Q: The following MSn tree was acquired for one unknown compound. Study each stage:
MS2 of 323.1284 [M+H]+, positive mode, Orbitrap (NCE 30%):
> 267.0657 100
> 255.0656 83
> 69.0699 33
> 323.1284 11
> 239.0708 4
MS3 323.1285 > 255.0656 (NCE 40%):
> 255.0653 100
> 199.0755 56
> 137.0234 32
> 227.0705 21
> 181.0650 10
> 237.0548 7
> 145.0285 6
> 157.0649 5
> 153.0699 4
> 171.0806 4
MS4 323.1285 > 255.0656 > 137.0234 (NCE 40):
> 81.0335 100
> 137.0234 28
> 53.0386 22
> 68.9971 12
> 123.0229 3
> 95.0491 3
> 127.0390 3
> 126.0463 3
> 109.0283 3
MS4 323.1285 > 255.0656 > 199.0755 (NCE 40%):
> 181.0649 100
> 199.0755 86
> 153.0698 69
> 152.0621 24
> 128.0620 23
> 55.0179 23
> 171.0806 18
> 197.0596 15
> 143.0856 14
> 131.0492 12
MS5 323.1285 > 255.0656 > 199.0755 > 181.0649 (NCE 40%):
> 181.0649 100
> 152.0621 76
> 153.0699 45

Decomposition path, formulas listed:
C20H19O4+ -(C5H8)-> C15H11O4+ -(C2O2)-> C13H11O2+ -(H2O)-> C13H9O+
Molecular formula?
C20H18O4
NP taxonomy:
Shikimates and Phenylpropanoids; Isoflavonoids
Annotated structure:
CC(C)=CCc1cc(-c2coc3cc(O)ccc3c2=O)ccc1O
Proper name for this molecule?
Neobavaisoflavone
In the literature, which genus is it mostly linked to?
Cullen
